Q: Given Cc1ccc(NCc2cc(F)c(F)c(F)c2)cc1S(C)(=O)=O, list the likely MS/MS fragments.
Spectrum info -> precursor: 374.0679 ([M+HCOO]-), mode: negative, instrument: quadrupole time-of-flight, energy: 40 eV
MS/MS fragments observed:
(78.985, 13) = CH3O2S-; (111.006, 24); (131.012, 100) = C6H2F3-; (145.029, 2); (196.044, 38) = C9H10NO2S-; (328.057, 3).
Collision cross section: 181.3
